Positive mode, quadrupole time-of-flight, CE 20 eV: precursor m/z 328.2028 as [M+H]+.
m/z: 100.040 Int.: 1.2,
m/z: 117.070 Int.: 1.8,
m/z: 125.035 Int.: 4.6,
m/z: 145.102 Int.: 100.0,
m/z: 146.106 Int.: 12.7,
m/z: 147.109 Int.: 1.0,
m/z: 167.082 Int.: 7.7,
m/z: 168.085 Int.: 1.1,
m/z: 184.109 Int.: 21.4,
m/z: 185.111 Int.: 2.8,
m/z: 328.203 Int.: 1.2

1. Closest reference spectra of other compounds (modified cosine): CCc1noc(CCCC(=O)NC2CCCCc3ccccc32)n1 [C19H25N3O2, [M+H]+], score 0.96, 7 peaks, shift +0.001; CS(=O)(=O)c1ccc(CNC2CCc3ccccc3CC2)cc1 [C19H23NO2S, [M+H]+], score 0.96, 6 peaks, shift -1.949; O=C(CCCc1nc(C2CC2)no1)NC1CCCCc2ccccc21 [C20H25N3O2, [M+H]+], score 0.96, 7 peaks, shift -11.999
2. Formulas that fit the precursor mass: C12H25N9S (+0.5 ppm), C10H27FN7O2P (+2.2 ppm), C19H25N3O2 (+2.6 ppm), C14H31FNO4P (-6.0 ppm), C14H25F4N3O (+6.6 ppm); 28 CHNOPSFCl formulas within 10 ppm
3. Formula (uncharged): C19H25N3O2
4. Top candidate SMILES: c1(CCC(=O)NC2CCCCc3ccccc32)nc(C(C)C)no1
